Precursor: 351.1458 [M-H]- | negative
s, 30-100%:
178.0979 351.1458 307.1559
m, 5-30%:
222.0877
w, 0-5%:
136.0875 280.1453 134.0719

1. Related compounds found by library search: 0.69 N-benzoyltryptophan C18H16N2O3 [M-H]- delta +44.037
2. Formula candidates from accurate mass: C19H20N4O3 (-1.3 ppm), C12H25F4N2O3P (-2.3 ppm), C14H20F4N4O2 (+2.4 ppm); 30 CHNOPSFCl formulas within 5 ppm
3. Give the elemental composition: C19H20N4O3
4. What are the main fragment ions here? 307.1559 C18H19N4O-; 222.0877 C10H12N3O3-; 178.0979 C9H12N3O-
5. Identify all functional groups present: carboxylic acid; amide; benzene ring; indole; pyrazole
6. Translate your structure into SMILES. N1(C(=O)CCc2c[nH]c3ccccc23)Cc2cc(C(=O)O)nn2CC1C
7. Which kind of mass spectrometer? Orbitrap ID-X
8. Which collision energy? NCE 20
